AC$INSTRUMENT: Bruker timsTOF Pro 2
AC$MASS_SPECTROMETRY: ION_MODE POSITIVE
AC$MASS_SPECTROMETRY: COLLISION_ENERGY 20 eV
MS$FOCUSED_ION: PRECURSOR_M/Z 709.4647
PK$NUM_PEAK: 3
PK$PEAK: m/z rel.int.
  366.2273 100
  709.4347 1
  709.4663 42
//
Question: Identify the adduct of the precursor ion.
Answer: [2M+Na]+
Question: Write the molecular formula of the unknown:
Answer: C19H29N5O
Question: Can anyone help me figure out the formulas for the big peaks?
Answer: 366.2273 C19H29N5NaO+
